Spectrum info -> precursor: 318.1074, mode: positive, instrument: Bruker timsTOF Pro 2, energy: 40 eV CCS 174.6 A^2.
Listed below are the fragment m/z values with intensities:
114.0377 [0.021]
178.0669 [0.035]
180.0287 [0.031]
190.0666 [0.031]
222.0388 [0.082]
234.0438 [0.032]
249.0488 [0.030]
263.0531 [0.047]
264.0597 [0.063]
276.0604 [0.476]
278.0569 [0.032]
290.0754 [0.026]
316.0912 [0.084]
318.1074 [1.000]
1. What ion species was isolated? [M+H]+
2. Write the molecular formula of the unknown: C16H16FN3OS
3. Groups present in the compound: lactam, aniline nitrogen, benzene ring, pyrrolidine, thiazole, aryl fluoride
4. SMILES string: O=C1CCc2cc(-c3csc(N4CCCC4)n3)c(F)cc2N1
